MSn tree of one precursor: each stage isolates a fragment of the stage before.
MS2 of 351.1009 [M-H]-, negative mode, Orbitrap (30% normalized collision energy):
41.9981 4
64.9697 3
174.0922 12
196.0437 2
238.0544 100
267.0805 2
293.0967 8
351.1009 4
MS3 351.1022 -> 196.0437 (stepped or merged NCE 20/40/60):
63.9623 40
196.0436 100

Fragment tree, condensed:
C16H19N2O5S- -(C7H9NO3)-> C9H10NO2S-
formula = C16H20N2O5S
smiles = C=CCN(CC(=O)O)S(=O)(=O)c1ccc2c(c1)CCCN2C(C)=O
